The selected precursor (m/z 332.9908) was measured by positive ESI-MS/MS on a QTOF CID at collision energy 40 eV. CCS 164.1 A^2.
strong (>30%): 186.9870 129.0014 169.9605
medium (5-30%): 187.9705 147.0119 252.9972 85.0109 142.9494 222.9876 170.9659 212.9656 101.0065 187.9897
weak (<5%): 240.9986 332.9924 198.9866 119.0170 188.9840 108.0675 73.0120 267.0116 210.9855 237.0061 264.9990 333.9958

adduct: [M+H]+
precursor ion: C11H14BrN2O3S+
formula: C11H13BrN2O3S
rdbe: 6
groups: amide; pyridine; aryl bromide
smiles: Cc1nc(NC(=O)C2CCS(=O)(=O)C2)ccc1Br
